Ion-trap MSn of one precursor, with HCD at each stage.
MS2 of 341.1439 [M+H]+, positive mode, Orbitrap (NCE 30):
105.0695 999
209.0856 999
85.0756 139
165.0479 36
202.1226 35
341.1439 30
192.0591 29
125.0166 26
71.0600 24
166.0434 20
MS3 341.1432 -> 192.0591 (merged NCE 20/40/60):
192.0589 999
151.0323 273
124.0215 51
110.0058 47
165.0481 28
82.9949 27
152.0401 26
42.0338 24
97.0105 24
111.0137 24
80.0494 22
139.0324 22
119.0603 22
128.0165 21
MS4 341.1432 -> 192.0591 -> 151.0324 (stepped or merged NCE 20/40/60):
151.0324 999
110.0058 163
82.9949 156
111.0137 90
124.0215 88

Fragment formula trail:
C18H21N4OS+ -(C9H11NO)-> C9H10N3S+ -(C2H3N)-> C7H7N2S+
FORMULA: C18H20N4OS
SMILES: Cc1ccc(CC(=O)N2CCN(c3snc(C)c3C#N)CC2)cc1
